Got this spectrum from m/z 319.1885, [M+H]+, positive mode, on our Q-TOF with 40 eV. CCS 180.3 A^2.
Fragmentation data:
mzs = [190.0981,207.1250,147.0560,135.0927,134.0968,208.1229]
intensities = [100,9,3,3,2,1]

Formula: C15H22N6O2
Smiles: C(N)(=O)c1cc(C2CCCN(Cc3nc(C(C)C)no3)C2)n[nH]1
